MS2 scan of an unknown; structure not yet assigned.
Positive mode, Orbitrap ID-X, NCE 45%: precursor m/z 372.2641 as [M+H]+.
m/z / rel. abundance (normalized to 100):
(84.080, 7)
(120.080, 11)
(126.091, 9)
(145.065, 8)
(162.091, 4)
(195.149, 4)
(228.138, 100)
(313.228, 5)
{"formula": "C22H33N3O2", "smiles": "CC(=O)NC(CC(=O)N1CCCC1CN1CCCCC1)c1ccc(C)cc1"}
